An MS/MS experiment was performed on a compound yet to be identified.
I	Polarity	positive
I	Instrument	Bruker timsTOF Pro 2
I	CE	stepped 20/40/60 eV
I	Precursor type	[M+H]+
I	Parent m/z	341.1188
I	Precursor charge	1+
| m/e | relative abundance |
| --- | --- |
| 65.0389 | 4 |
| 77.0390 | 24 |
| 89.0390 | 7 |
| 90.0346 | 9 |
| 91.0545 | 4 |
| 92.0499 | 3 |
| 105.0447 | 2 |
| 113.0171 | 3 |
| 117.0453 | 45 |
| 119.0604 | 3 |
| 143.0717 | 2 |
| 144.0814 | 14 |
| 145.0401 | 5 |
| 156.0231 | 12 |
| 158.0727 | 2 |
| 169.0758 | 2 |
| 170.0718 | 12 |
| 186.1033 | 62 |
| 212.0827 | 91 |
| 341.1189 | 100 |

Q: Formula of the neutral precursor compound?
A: C16H16N6OS
Q: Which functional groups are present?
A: amide, benzene ring
Q: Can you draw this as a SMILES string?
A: CCc1nnc(NC(=O)c2nc(C3CC3)n(-c3ccccc3)n2)s1
Q: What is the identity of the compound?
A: 5-cyclopropyl-N-(5-ethyl-1,3,4-thiadiazol-2-yl)-1-phenyl-1H-1,2,4-triazole-3-carboxamide
